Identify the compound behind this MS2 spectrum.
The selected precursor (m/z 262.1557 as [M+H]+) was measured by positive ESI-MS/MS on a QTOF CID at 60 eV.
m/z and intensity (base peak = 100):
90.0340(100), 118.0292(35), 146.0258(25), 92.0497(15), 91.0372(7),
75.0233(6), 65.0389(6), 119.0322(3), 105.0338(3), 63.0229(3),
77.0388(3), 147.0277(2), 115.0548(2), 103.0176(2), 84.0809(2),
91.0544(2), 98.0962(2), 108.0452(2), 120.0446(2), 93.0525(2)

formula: C14H19N3O2
smiles: CC1CCCN(C(=O)c2cccc(NC(N)=O)c2)C1
